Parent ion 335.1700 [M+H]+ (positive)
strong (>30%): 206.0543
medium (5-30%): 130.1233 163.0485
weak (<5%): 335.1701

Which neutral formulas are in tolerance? C17H23FN4S (-0.1 ppm), C14H21F3N4O2 (+3.2 ppm), C8H24ClFN8O3 (-5.0 ppm); 35 CHNOPSFCl formulas within 10 ppm
Identify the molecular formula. C14H21F3N4O2
Compound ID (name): 2-ethyl-6-methyl-N-{[1-(2,2,2-trifluoroethyl)-1H-imidazol-2-yl]methyl}morpholine-4-carboxamide
Give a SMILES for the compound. CCC1CN(C(=O)NCc2nccn2CC(F)(F)F)CC(C)O1
Which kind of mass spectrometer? Bruker timsTOF Pro 2
Which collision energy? 20 eV
Collision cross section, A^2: 179.0
